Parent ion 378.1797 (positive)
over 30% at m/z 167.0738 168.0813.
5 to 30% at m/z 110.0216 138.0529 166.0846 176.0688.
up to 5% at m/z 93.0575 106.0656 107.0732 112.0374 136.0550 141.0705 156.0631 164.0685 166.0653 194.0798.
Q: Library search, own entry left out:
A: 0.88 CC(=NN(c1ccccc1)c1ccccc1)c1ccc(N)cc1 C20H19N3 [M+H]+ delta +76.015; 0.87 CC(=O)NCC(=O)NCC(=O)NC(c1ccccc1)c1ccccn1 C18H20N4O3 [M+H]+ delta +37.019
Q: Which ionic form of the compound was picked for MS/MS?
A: [M+H]+
Q: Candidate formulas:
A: C20H22F3N3O (+2.5 ppm), C15H29ClN5O2P (-6.1 ppm), C12H24ClN9O3 (+8.9 ppm), C14H27F4N3O2S (-9.5 ppm), C18H30ClFNO2P (+9.9 ppm); 70 CHNOPSFCl formulas within 10 ppm
Q: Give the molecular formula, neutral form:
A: C20H22F3N3O
Q: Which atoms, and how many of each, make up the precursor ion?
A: C20H23F3N3O+
Q: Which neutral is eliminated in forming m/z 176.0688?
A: C12H14N2O
Q: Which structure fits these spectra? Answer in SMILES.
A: O=C(NC(c1ccccc1)c1ccccn1)C1CCN(CC(F)(F)F)CC1
Q: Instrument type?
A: Bruker timsTOF Pro 2
Q: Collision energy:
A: 60 eV
Q: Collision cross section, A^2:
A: 186.6
